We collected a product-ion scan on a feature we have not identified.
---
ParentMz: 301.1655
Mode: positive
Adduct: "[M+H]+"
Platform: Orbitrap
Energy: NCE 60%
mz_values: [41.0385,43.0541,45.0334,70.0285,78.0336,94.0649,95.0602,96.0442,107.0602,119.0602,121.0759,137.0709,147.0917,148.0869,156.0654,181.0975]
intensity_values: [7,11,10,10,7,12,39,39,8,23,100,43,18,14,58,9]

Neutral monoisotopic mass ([M+H]+): 301.1655 - 1.0073 = 300.1582 Da
With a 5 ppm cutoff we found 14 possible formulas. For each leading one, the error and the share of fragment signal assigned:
C16H20N4O2 -1.3 ppm, 86%
C11H21ClN8 +1.5 ppm, 69%
C9H17FN10O +3.8 ppm, 84%
Equal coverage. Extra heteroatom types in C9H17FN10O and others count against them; C16H20N4O2 stands (-1.3 ppm, RDBE 9).
Subformula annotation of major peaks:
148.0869 C8H10N3+, loss of C8H11NO2
147.0917 C9H11N2+, loss of C7H10N2O2
137.0709 C7H9N2O+, loss of C9H12N2O
121.0759 C7H9N2+, loss of C9H12N2O2
119.0602 C7H7N2+, loss of C9H14N2O2
96.0442 C5H6NO+, loss of C11H15N3O
95.0602 C5H7N2+, loss of C11H14N2O2
Fragment-to-structure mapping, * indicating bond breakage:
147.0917 *CCN(CC*)c1ccccn1
95.0602 *N(*)c1ccccn1
Formula C16H20N4O2 - structure c1(C(C)C)cc(C(=O)N2CCN(c3ccccn3)CC2)no1.
